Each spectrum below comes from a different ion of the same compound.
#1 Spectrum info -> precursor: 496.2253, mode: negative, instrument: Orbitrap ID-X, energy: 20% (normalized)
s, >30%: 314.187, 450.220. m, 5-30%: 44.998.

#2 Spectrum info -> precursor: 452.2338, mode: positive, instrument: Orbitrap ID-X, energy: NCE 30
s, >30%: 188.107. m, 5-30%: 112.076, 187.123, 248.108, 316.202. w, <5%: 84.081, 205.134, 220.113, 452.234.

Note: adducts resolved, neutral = 451.2271 from 496.2253 as [M+HCOO]-; 451.2265 from 452.2338 as [M+H]+.
FORMULA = C26H30FN3O3
FRAGMENTS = from the [M+H]+ precursor, 316.202 C18H26N3O2+, 248.108 C14H15FNO2+, 188.107 C12H14NO+, 187.123 C12H15N2+, 112.076 C6H10NO+
SMILES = O=C(NC(CN1CCCC1=O)c1ccccc1)C1CCCN(C(=O)Cc2ccc(F)cc2)C1
